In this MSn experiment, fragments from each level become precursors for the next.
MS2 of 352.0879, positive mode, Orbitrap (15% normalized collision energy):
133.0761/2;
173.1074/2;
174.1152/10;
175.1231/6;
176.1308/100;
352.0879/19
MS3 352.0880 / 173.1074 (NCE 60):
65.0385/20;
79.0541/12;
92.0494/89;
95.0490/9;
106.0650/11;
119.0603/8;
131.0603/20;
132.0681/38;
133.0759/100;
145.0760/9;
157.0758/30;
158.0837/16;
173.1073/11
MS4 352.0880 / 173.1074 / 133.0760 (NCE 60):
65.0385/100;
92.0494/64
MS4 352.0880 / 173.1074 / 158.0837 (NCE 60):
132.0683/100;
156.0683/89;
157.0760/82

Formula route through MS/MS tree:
C16H19ClN3O2S+, minus C5H6ClNO2S gives C11H13N2+, minus C3H4 gives C8H9N2+
C16H19ClN3O2S+, minus C5H6ClNO2S gives C11H13N2+, minus CH3 gives C10H10N2+
By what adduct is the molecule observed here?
[M+H]+
What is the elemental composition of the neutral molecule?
C16H18ClN3O2S
Resolved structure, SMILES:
O=S(=O)(c1cncc(Cl)c1)N1CC(C)CN(C)c2ccccc21
